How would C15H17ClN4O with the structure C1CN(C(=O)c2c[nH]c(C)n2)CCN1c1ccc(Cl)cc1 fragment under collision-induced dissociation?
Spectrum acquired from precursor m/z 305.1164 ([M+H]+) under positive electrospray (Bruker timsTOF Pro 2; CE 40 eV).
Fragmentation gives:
- big peaks: 109.040 [C5H5N2O+]
- mid-size peaks: 81.045 [C4H5N2+]; 154.042 [C8H9ClN+]; 197.084 [C10H14ClN2+]
- small peaks: 108.056 [C5H6N3+]; 119.073 [C8H9N+]; 152.082 [C7H10N3O+]
